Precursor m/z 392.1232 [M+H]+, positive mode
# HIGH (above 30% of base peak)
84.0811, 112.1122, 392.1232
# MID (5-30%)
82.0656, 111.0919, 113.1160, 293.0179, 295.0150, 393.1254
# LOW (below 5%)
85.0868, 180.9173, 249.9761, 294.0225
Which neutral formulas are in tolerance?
C16H26ClN3O2S2 (+1.1 ppm), C10H19F2N5O9 (+2.1 ppm), C13H18FN5O8 (+5.1 ppm), C12H22ClN9S2 (+8.0 ppm), C13H22ClN7O3S (-8.7 ppm); 143 CHNOPSFCl formulas within 10 ppm
Elemental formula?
C16H26ClN3O2S2
Formula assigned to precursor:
C16H27ClN3O2S2+
Structure, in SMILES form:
CN1CCCC1CCN1CCCN(S(=O)(=O)c2ccc(Cl)s2)CC1
MS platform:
Bruker timsTOF Pro 2
Energy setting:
stepped 20/40/60 eV
Collision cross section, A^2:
182.6
